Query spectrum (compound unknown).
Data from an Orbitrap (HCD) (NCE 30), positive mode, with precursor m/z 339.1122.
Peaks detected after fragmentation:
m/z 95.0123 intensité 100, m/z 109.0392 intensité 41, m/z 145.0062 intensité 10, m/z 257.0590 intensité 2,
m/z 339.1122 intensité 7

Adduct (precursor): [M+H]+
Formula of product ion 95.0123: C5H3O2+
State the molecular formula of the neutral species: C14H18N4O4S
Sum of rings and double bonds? 8
Translate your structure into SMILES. Cn1cc(S(=O)(=O)N2CCCN(C(=O)c3ccco3)CC2)cn1
